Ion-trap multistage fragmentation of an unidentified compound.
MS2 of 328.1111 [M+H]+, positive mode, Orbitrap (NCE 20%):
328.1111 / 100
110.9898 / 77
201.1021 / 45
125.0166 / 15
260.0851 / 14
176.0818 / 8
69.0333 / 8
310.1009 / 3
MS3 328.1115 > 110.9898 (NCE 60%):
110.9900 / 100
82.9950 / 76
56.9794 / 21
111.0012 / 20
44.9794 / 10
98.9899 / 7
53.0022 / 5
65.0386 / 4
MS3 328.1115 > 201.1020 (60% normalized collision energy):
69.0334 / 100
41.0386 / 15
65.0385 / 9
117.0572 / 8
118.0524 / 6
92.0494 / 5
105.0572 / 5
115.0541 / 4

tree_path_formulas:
C17H18N3O2S+ -(C12H15N3O)-> C5H3OS+
C17H18N3O2S+ -(C5H5NOS)-> C12H13N2O+
{"formula": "C17H17N3O2S", "smiles": "CC(=NNC(=O)c1cccs1)c1cccc(NC(=O)C2CC2)c1"}
